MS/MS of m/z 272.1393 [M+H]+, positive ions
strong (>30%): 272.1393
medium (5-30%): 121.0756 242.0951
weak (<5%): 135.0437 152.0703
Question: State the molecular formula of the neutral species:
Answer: C15H17N3O2
Question: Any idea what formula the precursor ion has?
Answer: C15H18N3O2+
Question: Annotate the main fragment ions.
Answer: 135.0437 C8H7O2+, 121.0756 C7H9N2+
Question: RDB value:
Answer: 9
Question: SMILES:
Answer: O(C)c1cccc(C(=O)NC2CCc3nc[nH]c3C2)c1
Question: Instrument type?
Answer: Orbitrap ID-X
Question: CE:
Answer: 15% (normalized)
